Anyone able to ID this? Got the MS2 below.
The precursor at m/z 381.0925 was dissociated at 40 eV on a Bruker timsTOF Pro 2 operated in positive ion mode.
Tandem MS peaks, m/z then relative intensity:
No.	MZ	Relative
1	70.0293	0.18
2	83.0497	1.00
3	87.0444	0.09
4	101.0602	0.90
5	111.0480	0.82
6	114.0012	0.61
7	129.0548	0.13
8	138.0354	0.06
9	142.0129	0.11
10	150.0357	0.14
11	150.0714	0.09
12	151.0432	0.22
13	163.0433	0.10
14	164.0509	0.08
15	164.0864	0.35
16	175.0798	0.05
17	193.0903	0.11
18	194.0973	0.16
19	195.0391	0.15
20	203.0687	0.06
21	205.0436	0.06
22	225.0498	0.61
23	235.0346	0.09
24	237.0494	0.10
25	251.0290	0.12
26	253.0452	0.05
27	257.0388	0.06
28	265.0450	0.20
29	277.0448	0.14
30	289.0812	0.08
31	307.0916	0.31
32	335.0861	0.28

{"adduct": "[M+H]+", "formula": "C17H17FN2O5S", "smiles": "O=C(O)C1OC(C(=O)Nc2ccc(Oc3nc(C)cs3)c(F)c2)CC1C"}
